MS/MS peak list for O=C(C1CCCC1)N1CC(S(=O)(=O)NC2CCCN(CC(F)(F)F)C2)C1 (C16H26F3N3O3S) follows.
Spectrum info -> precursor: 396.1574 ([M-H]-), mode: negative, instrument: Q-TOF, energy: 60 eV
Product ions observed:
63.961|65 "O2S-", 64.970|187 "HO2S-", 92.050|82 "C6H6N-", 94.065|52 "C6H8N-", 111.082|147 "C7H11O-", 112.077|1000 "C6H10NO-", 117.047|28, 119.061|42, 121.077|27, 125.097|76 "C8H13O-", 138.092|62 "C8H12NO-", 139.066|26, 141.083|139 "C7H10FN2-", 152.108|260 "C9H14NO-", 161.039|32, 187.035|29, 207.038|25, 227.049|31 "C9H11N2O3S-", 245.058|62, 280.092|39
Ion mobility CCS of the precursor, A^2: 193.9
